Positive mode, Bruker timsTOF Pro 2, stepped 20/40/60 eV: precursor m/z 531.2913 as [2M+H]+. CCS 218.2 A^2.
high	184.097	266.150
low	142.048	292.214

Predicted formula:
C13H19N3O3
2D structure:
Cc1nccn1CCCC(=O)N1CCC(C(=O)O)C1
